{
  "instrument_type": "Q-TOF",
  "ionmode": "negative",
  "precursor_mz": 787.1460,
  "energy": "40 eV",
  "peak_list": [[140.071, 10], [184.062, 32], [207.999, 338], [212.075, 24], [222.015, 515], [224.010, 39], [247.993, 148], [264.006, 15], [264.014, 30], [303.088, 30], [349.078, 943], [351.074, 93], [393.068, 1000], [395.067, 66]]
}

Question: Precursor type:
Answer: [2M-H]-
Question: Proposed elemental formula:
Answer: C18H19ClN2O4S
Question: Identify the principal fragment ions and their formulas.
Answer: 184.062 C8H10NO4-
Question: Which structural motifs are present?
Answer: carboxylic acid; amide; benzene ring; thiazole; aryl chloride
Question: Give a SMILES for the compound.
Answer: C(C(=O)O)N(C(=O)c1sc(-c2cccc(Cl)c2)nc1C)C1CCOCC1
